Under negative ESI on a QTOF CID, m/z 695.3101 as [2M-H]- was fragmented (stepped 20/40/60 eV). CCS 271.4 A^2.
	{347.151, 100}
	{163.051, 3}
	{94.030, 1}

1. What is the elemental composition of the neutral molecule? C20H20N4O2
2. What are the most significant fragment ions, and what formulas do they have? 347.151 C20H19N4O2-
3. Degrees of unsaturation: 13
4. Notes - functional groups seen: amide; benzene ring; pyridine
5. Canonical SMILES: O=C(NCCN(Cc1ccccc1)c1ccccn1)c1ccc(O)nc1
